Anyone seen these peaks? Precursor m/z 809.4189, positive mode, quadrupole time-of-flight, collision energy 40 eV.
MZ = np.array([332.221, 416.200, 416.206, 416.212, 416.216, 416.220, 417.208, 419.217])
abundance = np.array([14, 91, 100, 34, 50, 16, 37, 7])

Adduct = [2M+Na]+
Formula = C22H27N5O2
